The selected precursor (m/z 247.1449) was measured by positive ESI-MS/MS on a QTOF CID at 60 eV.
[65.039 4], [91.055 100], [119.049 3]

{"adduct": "[M+H]+", "candidate_formulas": "C7H18N8S (+0.4 ppm), C14H18N2O2 (+3.2 ppm), C12H23O3P (-3.5 ppm); 8 CHNOPSFCl formulas within 10 ppm", "formula": "C14H18N2O2", "fragments": "91.055 C7H7+, 65.039 C5H5+", "smiles": "C1(C)CNCCN1C(=O)C1COc2ccccc21"}
